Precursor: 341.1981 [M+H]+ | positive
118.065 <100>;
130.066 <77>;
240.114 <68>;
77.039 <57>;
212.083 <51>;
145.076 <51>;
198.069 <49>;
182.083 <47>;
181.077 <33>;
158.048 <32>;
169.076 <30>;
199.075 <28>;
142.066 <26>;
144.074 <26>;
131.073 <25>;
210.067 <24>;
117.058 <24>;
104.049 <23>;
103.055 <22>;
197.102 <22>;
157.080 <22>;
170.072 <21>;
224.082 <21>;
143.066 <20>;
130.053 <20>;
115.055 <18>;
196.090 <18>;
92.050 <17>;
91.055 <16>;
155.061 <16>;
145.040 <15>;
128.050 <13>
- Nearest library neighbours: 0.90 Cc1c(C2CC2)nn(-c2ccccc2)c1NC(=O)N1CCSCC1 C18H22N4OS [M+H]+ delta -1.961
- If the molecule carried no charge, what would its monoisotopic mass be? 340.1899
- Which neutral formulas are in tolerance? C17H29N2O3P (-2.2 ppm), C19H24N4O2 (+2.6 ppm), C15H30ClFN2O3 (-6.1 ppm), C17H34Cl2O2 (-8.1 ppm), C24H24N2 (-9.2 ppm); 37 CHNOPSFCl formulas within 10 ppm
- Formula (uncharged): C19H24N4O2
- Annotated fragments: 240.114 C14H14N3O+, 212.083 C12H10N3O+, 210.067 C12H8N3O+, 182.083 C12H10N2+, 181.077 C12H9N2+, 169.076 C11H9N2+, 142.066 C10H8N+, 77.039 C6H5+
- Which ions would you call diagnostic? 77.039 = phenyl
- Structure, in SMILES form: Cc1c(C2CC2)nn(-c2ccccc2)c1NC(=O)N1CCCC(O)C1
- Which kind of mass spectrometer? Bruker timsTOF Pro 2
- Which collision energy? 60 eV
- CCS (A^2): 183.6
